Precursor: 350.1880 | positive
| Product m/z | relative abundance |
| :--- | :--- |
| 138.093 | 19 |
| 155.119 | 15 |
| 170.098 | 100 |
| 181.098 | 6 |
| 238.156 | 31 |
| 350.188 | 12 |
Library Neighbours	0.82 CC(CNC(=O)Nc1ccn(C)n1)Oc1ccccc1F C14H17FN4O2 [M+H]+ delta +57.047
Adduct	[M+H]+
Formula	C18H24FN3O3
Smiles	Cc1noc(C)c1CC(C)NC(=O)NCC(C)Oc1ccccc1F
Instrument	Bruker timsTOF Pro 2
Collision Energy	20 eV
Ccs	178.4
